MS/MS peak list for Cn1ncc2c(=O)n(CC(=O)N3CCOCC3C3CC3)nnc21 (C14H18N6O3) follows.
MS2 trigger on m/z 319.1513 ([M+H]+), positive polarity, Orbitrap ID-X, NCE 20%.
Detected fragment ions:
SMALL (<5%): m/z 164.082
MEDIUM (5-30%): m/z 192.051 [C7H6N5O2+] 180.077 164.057 [C6H6N5O+] 164.045 128.107 [C7H14NO+] 72.044 [C3H6NO+]
LARGE (>30%): m/z 235.094 [C9H11N6O2+] 136.050 109.040
